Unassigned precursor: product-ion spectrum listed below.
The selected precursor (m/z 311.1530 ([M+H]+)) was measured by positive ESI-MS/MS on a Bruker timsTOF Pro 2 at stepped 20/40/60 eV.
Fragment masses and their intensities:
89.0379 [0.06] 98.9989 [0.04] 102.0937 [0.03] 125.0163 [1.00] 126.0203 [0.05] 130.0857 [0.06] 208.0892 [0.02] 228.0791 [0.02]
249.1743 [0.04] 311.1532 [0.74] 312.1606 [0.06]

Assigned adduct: [M+H]+. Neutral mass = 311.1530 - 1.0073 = 310.1457 Da.
formula_candidates=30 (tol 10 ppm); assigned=C16H23ClN2O2; error=+3.0 ppm; rdbe=6
Explained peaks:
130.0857 C6H12NO2+, loss of C10H12ClN
125.0163 C7H6Cl+, loss of C9H18N2O2; chlorobenzyl
89.0379 C7H5+, loss of C9H19ClN2O2
Bond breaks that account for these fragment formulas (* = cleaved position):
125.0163 *Cc1ccc(Cl)cc1
89.0379 *Cc1ccc(*)cc1
With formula C16H23ClN2O2, the structure that explains the spectrum is N1(Cc2ccc(Cl)cc2)CCC(N(CC)CC(=O)O)CC1.
